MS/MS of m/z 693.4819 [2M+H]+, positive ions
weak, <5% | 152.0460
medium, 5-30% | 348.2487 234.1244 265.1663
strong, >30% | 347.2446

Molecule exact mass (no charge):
346.2369
Give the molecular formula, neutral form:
C19H30N4O2
Determine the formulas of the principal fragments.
347.2446 C19H31N4O2+; 265.1663 C13H21N4O2+; 234.1244 C12H16N3O2+; 152.0460 C6H6N3O2+
functional_groups:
amide; piperidine; pyrazole
Name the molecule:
N-cyclohexyl-2-[4-(2,4-dimethylpiperidine-1-carbonyl)-1H-pyrazol-1-yl]acetamide
Predicted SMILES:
CC1CCN(C(=O)c2cnn(CC(=O)NC3CCCCC3)c2)C(C)C1
Which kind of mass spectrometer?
Bruker timsTOF Pro 2
CE:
stepped 20/40/60 eV
CCS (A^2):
267.0
